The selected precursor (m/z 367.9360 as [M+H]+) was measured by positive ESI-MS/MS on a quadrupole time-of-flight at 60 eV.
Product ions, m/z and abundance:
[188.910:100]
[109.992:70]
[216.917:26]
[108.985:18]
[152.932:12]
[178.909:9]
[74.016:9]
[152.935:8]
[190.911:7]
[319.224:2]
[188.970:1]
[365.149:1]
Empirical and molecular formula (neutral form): C11H11BrClNO4S
Output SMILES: O=C(O)C1CCCN1S(=O)(=O)c1cccc(Br)c1Cl
